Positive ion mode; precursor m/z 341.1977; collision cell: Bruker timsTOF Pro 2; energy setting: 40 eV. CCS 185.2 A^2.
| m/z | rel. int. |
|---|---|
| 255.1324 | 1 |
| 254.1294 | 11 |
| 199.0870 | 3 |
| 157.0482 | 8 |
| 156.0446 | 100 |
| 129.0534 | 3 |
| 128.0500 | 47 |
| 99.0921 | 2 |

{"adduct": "[M+H]+", "neutral_mass": "340.1899", "fragments": "254.1294 C15H16N3O+; 156.0446 C10H6NO+; 128.0500 C9H6N+", "formula": "C19H24N4O2", "smiles": "CC(C)NC(=O)CN1CCN(C(=O)c2cncc3ccccc23)CC1"}
